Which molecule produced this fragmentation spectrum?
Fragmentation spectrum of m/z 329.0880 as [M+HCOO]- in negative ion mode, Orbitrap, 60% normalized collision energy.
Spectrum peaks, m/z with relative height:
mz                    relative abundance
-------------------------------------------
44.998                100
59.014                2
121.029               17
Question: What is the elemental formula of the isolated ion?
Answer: C14H17O9-
Question: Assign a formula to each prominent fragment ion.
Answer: 121.029 C7H5O2-, 44.998 CHO2-
Question: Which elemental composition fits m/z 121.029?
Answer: C7H5O2-
Question: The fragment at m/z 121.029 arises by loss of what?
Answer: C7H12O7
Question: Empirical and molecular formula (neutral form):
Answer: C13H16O7
Question: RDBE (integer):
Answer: 6
Question: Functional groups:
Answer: ester; alcohol; glycoside; benzene ring
Question: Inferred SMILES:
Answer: OC1C(O)C(CO)OC(OC(=O)c2ccccc2)C1O
Question: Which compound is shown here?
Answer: periplanetin
